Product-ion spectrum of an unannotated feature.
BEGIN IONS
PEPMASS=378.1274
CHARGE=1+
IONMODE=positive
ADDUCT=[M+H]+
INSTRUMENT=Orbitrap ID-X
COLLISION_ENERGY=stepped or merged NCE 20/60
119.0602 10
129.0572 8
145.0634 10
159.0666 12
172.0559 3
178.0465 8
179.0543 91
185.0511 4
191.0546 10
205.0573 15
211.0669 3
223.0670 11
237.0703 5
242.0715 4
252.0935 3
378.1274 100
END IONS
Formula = C19H13F2N7
Smiles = Cn1cc(-c2ccc3nnc(C(F)(F)c4ccc5ncccc5c4)n3n2)cn1
